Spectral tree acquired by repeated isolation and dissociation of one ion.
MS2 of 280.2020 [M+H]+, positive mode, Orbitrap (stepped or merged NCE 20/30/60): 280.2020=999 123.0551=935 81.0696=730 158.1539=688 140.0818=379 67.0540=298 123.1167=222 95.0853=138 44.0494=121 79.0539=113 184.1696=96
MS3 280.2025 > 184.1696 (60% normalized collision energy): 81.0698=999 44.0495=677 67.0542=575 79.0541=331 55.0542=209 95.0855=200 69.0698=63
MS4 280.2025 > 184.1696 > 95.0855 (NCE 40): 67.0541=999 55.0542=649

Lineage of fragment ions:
C15H26N3O2+ -(C4H4N2O)-> C11H22NO+ -(C4H11NO)-> C7H11+
Question: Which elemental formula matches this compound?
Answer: C15H25N3O2
Question: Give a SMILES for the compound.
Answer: c1(=O)ccc(C(C)NC(CCO)C2CCCCC2)n[nH]1
